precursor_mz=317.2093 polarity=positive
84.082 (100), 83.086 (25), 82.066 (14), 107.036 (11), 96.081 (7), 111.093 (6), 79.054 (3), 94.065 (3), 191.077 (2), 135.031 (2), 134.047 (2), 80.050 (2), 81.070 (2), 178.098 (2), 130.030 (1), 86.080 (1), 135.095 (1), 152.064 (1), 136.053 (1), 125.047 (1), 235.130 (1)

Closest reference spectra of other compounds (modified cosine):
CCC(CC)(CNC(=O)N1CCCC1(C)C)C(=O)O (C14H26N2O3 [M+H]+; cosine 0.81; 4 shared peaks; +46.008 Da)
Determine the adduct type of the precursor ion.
[M+H]+
Possible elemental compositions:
C8H26ClFN10 (+1.8 ppm), C16H24N6O (+2.7 ppm), C16H32N2S2 (+4.2 ppm); 17 CHNOPSFCl formulas within 10 ppm
Molecular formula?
C16H24N6O
Give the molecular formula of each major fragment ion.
111.093 C6H11N2+, 107.036 C4H3N4+, 96.081 C6H10N+, 94.065 C6H8N+, 84.082 C5H10N+, 83.086 C6H11+, 82.066 C5H8N+, 79.054 C6H7+
Predicted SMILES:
N#Cc1ncn(CC(=O)NC2CCN(C3CCCCC3)CC2)n1
Which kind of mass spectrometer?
Bruker timsTOF Pro 2
Collision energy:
60 eV
